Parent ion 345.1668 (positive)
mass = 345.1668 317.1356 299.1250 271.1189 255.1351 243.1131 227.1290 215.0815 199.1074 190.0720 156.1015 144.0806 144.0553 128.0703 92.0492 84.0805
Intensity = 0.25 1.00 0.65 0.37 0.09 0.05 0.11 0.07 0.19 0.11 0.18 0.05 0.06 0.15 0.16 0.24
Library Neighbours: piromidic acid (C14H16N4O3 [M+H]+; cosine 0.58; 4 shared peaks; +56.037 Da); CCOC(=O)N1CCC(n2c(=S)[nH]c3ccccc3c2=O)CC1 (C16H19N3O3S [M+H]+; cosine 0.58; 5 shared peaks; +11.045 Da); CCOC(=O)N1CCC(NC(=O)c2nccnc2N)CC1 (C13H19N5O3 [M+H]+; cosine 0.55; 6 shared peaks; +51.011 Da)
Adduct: [M+H]+
Formula: C16H20N6O3
Fragments: 317.1356 C14H17N6O3+, 299.1250 C14H15N6O2+, 84.0805 C5H10N+
Groups: amide; carbamate; benzene ring; piperidine
Smiles: CCOC(=O)N1CCC(NC(=O)c2nnn(-c3ccccc3)n2)CC1
Instrument: Orbitrap ID-X
Collision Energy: NCE 15
